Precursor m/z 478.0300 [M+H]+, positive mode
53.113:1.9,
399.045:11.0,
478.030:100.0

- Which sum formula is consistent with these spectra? C20H14Cl2FN5O2S
- What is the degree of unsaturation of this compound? 15
- Output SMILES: c1cc2ncnc(Nc3ccc(F)c(Cl)c3)c2cc1-c1cnc(Cl)c(NS(C)(=O)=O)c1
- Instrument: Orbitrap ID-X
- CE: NCE 20%
